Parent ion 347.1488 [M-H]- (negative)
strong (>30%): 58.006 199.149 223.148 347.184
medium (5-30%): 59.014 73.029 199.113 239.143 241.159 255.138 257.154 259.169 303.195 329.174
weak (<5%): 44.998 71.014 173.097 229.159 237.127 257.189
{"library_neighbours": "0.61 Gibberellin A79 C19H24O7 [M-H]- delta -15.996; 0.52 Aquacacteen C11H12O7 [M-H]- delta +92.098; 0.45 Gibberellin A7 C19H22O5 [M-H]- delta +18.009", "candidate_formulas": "C12H27ClF2N4OS (-0.4 ppm), C10H23F3N6O2S (+1.6 ppm), C15H28F4S2 (-2.2 ppm), C19H24O6 (-3.5 ppm); 32 CHNOPSFCl formulas within 5 ppm", "formula": "C19H24O6", "class": "Lipids and lipid-like molecules > Prenol lipids > Diterpenoids", "np_class": "Terpenoids; Diterpenoids", "name": "Gibberellin A54", "smiles": "C=C1CC23CC1CCC2C12OC(=O)C(C)(C(O)CC1O)C2C3C(=O)O", "instrument": "Orbitrap ID-X", "collision_energy": "NCE 45%"}
